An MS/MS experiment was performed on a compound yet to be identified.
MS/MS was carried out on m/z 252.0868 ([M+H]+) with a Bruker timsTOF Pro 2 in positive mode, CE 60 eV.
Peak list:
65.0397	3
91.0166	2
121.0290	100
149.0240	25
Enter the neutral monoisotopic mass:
251.0794
Precursor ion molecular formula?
C12H14NO5+
Exercise: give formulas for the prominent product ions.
149.0240 C8H5O3+, 121.0290 C7H5O2+
Write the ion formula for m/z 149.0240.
C8H5O3+
Determine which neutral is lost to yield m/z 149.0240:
C4H9NO2
Based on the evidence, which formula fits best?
C12H13NO5
What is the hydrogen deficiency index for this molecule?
7
Which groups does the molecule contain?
ester; amide; methoxy; benzene ring
Which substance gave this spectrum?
methyl (2S)-2-[(1,3-dioxaindan-5-yl)formamido]propanoate
Translate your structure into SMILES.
COC(=O)C(C)NC(=O)c1ccc2c(c1)OCO2
